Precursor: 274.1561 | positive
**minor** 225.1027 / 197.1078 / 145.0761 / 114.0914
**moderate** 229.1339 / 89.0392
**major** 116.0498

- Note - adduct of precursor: [M+H]+
- From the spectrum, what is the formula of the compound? C15H19N3O2
- Mass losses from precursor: CH3NO (formamide (or NH3 + CO)) to 229.1339
- Molecular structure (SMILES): COCC1(C(N)=O)CCCN1Cc1ccc(C#N)cc1
- Instrument: Bruker timsTOF Pro 2
- Which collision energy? 40 eV
- Collision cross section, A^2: 165.5
